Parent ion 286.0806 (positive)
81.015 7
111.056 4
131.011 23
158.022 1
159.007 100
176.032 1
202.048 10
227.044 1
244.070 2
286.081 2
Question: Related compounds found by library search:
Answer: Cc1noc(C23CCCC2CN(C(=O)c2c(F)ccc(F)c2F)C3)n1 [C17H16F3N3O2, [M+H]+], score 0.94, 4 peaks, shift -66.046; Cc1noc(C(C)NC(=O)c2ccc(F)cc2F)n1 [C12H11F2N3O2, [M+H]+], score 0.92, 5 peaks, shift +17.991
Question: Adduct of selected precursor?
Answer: [M+H]+
Question: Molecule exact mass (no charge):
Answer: 285.0725
Question: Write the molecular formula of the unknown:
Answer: C12H10F3N3O2
Question: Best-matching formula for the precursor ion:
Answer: C12H11F3N3O2+
Question: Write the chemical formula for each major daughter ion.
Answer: 202.048 C9H7F3NO+, 159.007 C7H2F3O+, 131.011 C6H2F3+
Question: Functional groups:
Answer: amide, benzene ring, aryl fluoride
Question: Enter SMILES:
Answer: Cc1nc(C(C)NC(=O)c2c(F)ccc(F)c2F)no1
Question: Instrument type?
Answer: Bruker timsTOF Pro 2
Question: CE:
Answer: stepped 20/40/60 eV
Question: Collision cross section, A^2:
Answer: 156.1
